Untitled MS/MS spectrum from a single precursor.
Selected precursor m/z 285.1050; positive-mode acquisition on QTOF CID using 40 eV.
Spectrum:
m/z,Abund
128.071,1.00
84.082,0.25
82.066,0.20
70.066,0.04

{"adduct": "[M+H]+", "formula": "C13H14F2N2O3", "groups": "amide, methoxy, carbamate, benzene ring, pyrrolidine, aryl fluoride", "smiles": "COC(=O)N1CCCC1C(=O)Nc1ccc(F)c(F)c1"}
